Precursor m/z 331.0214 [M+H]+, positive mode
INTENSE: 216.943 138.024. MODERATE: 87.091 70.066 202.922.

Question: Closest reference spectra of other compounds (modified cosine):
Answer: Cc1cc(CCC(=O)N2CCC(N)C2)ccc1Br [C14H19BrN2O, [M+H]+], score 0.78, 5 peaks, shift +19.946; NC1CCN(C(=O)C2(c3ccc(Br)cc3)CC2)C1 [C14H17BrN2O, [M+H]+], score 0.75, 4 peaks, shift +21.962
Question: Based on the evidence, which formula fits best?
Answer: C13H16BrClN2O
Question: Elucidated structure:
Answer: NC1CCN(C(=O)CCc2cc(Cl)ccc2Br)C1
Question: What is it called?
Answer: 1-[(3R)-3-aminopyrrolidin-1-yl]-3-(2-bromo-5-chlorophenyl)propan-1-one
Question: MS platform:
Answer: Bruker timsTOF Pro 2
Question: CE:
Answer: 40 eV
Question: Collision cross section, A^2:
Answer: 160.5
